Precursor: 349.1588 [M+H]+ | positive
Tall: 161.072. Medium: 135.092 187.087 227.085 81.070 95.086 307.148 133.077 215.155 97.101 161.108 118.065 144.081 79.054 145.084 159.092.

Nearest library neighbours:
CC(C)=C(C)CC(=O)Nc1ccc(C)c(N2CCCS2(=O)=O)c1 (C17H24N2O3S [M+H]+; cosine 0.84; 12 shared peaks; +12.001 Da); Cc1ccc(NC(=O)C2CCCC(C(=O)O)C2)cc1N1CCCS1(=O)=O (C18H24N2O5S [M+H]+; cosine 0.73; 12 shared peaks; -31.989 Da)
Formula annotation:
C18H24N2O3S
Which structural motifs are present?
amide, aniline nitrogen, sulfonamide, benzene ring
Can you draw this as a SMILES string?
Cc1ccc(NC(=O)CC2=CCCCC2)cc1N1CCCS1(=O)=O
Instrument:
Bruker timsTOF Pro 2
Which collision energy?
40 eV
CCS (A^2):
184.4
